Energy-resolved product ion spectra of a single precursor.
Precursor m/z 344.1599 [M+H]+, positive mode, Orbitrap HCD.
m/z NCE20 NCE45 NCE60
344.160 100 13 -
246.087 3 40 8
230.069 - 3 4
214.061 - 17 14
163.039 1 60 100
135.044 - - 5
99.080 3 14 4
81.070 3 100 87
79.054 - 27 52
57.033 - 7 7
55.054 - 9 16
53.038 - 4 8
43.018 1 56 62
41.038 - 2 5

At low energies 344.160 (C18H22N3O4+) dominates the spectrum; 163.039 (C9H7O3+) does so at high energies.
fragments	246.087 C12H12N3O3+, 214.061 C11H8N3O2+, 163.039 C9H7O3+, 99.080 C6H11O+, 81.070 C6H9+, 79.054 C6H7+, 55.054 C4H7+, 43.018 C2H3O+
formula	C18H21N3O4
smiles	COC(=O)c1ccc(C(=O)Nc2cnn(CC3CCCCO3)c2)cc1
